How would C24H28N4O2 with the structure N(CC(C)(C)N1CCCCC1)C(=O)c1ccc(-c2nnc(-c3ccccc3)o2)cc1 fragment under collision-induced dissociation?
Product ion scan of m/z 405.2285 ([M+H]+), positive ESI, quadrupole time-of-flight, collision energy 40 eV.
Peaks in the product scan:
320.1404=5; 249.0668=100; 86.0966=11
